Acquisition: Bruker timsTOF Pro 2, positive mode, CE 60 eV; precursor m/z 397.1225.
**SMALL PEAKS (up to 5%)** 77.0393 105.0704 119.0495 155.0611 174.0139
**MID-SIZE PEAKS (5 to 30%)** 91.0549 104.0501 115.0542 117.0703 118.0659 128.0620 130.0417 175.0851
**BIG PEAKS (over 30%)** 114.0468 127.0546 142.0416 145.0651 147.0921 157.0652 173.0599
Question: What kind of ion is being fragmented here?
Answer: [M+H]+
Question: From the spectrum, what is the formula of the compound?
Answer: C21H20N2O4S
Question: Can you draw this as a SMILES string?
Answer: O=S(=O)(c1ccc(OC)c2ccccc12)N1CCNC(=O)C1c1ccccc1
